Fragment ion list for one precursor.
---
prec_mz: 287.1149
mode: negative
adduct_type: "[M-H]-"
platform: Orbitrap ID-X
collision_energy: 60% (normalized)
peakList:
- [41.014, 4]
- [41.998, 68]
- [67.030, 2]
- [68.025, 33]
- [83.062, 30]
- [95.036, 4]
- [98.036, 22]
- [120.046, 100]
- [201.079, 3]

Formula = C14H16N4O3
Smiles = CC(C)n1ncnc1CNC(=O)c1cccc(C(=O)O)c1
